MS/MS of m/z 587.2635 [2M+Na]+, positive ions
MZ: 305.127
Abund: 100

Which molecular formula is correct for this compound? C17H18N2O2. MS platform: Bruker timsTOF Pro 2. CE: 20 eV. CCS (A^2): 244.2.
